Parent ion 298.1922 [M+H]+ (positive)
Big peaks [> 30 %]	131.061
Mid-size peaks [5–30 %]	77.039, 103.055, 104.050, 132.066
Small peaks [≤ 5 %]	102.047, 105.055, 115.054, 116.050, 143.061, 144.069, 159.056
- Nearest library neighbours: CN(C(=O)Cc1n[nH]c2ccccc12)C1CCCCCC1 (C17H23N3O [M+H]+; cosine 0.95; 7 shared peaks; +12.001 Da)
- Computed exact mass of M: 297.1841
- Formula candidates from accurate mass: C10H25ClFN7 (+1.8 ppm), C18H23N3O (+2.7 ppm), C17H28ClNO (-3.4 ppm), C14H29ClFNO2 (-7.3 ppm), C11H20FN9 (+7.9 ppm); 14 CHNOPSFCl formulas within 10 ppm
- Neutral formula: C18H23N3O
- Annotate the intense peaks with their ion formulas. 131.061 C8H7N2+, 104.050 C7H6N+, 77.039 C6H5+
- Fingerprint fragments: 77.039 = phenyl
- Give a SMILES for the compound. O=C(Cc1ccc2cn[nH]c2c1)N(CC1CCC1)CC1CC1
- Record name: N-(cyclobutylmethyl)-N-(cyclopropylmethyl)-2-(1H-indazol-6-yl)acetamide
- Which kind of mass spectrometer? Bruker timsTOF Pro 2
- Energy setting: 60 eV
- Collision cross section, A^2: 177.9
